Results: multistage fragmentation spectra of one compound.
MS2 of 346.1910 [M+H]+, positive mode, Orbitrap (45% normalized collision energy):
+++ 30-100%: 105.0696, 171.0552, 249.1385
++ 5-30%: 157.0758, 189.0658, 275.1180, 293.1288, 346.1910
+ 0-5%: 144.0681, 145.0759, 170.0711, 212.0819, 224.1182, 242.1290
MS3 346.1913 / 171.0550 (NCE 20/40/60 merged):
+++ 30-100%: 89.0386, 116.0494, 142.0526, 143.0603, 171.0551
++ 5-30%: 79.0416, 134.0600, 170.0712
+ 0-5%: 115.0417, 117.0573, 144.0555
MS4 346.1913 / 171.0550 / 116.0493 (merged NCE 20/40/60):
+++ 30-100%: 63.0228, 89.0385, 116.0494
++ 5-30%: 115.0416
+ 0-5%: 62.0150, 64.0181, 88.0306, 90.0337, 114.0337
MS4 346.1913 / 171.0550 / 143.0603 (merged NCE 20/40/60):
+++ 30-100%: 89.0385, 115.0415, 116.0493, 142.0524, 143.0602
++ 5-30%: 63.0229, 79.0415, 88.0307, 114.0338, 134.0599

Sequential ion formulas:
C22H24N3O+, minus C12H17N gives C10H7N2O+, minus C2HNO gives C8H6N+
C22H24N3O+, minus C12H17N gives C10H7N2O+, minus CO gives C9H7N2+
formula: C22H23N3O
smiles: Cc1ccccc1Cn1cc(-c2ccncc2)cc1C(=O)NCC1CC1
name: N-(CYCLOPROPYLMETHYL)-1-[(2-METHYLPHENYL)METHYL]-4-(PYRIDIN-4-YL)-1H-PYRROLE-2-CARBOXAMIDE
